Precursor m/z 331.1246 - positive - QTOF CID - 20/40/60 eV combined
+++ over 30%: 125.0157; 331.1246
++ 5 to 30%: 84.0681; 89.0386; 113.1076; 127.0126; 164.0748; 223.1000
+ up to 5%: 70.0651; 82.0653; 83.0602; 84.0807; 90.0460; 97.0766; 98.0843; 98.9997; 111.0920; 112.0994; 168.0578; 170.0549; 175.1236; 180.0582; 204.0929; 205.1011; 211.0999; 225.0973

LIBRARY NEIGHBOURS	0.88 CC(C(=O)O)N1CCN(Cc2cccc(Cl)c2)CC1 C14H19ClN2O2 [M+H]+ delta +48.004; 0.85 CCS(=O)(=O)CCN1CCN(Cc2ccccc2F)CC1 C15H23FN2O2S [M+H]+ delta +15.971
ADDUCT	[M+H]+
CANDIDATE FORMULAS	C8H23ClN8S2 (-0.7 ppm), C15H23ClN2O2S (+1.4 ppm), C14H20FN2O4P (+8.6 ppm); 65 CHNOPSFCl formulas within 10 ppm
FORMULA	C15H23ClN2O2S
FRAGMENTS	125.0157 C7H6Cl+, 113.1076 C6H13N2+, 84.0681 C4H8N2+
DIAGNOSTIC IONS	125.0157 = chlorobenzyl
SMILES	CCS(=O)(=O)CCN1CCN(Cc2ccccc2Cl)CC1
